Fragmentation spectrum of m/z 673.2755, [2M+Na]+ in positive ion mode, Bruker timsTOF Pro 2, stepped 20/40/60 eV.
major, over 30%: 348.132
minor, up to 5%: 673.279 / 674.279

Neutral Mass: 325.1426
Formula: C18H19N3O3
